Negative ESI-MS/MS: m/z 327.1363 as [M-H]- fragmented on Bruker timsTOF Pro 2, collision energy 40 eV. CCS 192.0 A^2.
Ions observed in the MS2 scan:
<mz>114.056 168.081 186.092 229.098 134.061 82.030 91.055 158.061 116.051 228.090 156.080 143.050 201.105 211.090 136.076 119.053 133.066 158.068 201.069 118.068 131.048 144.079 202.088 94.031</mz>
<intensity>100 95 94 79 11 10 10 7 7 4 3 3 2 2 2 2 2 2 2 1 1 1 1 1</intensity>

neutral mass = 328.1423
precursor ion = C18H19N2O4-
formula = C18H20N2O4
rdbe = 10
groups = carboxylic acid; amide; benzene ring; pyrrolidine
name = 1-{3-[5-(4-methylphenyl)-1,3-oxazol-2-yl]propanoyl}pyrrolidine-3-carboxylic acid
smiles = c1(C)ccc(-c2cnc(CCC(=O)N3CCC(C(=O)O)C3)o2)cc1
